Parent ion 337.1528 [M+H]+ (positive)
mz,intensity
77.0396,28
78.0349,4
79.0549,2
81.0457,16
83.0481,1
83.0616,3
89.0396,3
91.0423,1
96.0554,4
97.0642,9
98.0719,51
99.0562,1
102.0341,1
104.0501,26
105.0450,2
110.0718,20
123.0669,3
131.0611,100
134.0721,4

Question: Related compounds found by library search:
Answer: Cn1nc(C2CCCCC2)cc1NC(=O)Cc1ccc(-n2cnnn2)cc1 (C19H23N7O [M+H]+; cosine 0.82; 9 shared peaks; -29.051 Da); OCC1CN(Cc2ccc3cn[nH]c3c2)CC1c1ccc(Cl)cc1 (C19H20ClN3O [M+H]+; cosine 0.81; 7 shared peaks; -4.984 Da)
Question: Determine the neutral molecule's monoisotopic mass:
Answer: 336.1447
Question: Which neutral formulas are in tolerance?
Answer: C16H16N8O (+2.4 ppm), C16H24F3O2P (-3.2 ppm), C8H20F4N8S (-3.7 ppm), C7H23Cl2FN10 (-3.9 ppm), C9H23ClF2N6O3 (-9.8 ppm); 51 CHNOPSFCl formulas within 10 ppm
Question: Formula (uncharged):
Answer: C16H16N8O
Question: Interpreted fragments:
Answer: 134.0721 C7H8N3+; 110.0718 C5H8N3+; 104.0501 C7H6N+; 98.0719 C4H8N3+; 96.0554 C4H6N3+; 81.0457 C4H5N2+; 78.0349 C5H4N+; 77.0396 C6H5+
Question: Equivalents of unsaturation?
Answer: 13
Question: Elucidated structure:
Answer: Cc1cc(NC(=O)Cc2ccc(-n3cnnn3)cc2)n(CCC#N)n1
Question: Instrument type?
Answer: Bruker timsTOF Pro 2
Question: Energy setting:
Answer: 60 eV
Question: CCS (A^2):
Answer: 186.2
